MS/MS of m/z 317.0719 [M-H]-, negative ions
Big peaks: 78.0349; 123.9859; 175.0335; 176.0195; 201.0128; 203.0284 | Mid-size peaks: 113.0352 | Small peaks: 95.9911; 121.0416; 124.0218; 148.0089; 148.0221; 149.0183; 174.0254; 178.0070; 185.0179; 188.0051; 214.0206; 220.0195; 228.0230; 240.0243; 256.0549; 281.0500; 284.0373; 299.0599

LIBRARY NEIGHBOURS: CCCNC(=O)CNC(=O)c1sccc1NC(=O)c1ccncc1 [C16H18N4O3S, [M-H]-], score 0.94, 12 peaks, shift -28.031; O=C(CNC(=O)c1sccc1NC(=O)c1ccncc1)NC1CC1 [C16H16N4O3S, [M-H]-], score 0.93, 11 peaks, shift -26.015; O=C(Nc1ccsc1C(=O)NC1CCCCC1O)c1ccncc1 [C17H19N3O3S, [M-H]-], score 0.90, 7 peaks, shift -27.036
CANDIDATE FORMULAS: C14H14N4O3S (+1.6 ppm), C19H11FN2O2 (-4.0 ppm), C12H16F5O2P (-5.1 ppm), C10H20ClFN2O4S (-7.7 ppm), C8H14ClF3N6O2 (-8.5 ppm); 75 CHNOPSFCl formulas within 10 ppm
FORMULA: C14H14N4O3S
FRAGMENTS: 203.0284 C10H7N2OS-, 201.0128 C10H5N2OS-, 175.0335 C9H7N2S-, 123.9859 C5H2NOS-, 78.0349 C5H4N-
SMILES: CC(NC(=O)c1sccc1NC(=O)c1ccncc1)C(N)=O
INSTRUMENT: Bruker timsTOF Pro 2
COLLISION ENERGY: 40 eV
CCS: 170.2
